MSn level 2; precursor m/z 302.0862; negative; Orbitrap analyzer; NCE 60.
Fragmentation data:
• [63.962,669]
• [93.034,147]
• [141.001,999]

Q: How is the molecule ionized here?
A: [M-H]-
Q: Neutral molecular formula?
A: C16H17NO3S
Q: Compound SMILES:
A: Cc1ccccc1NC(=O)CCS(=O)(=O)c1ccccc1
